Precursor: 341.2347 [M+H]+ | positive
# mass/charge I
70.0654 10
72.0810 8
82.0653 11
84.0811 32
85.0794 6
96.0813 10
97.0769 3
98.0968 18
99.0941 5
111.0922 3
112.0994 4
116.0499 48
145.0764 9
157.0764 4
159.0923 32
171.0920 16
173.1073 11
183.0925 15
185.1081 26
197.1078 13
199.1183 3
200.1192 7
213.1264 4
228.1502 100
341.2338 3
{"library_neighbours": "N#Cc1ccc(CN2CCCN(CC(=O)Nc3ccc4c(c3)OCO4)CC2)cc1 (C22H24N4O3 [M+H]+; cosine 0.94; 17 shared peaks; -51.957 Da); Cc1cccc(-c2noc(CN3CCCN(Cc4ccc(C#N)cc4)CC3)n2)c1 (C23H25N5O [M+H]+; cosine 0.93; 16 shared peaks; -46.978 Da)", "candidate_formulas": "C20H28N4O (+3.3 ppm), C14H30F2N4O3 (-3.4 ppm), C12H32N6O3S (+5.2 ppm); 20 CHNOPSFCl formulas within 10 ppm", "formula": "C20H28N4O", "fragments": "228.1502 C14H18N3+, 159.0923 C10H11N2+, 116.0499 C8H6N+", "diagnostic_ions": "84.0811 = tetrahydropyridinium (piperidine type)", "smiles": "C1CN(CC(=O)N2CCCCC2)CCN(Cc2ccc(C#N)cc2)C1", "instrument": "Bruker timsTOF Pro 2", "collision_energy": "40 eV", "ccs": "187.4"}
